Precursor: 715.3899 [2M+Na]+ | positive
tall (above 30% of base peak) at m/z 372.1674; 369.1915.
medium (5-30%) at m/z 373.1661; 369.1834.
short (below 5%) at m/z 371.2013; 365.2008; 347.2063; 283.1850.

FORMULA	C18H26N4O3
INSTRUMENT	Bruker timsTOF Pro 2
COLLISION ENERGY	20 eV
CCS	262.1
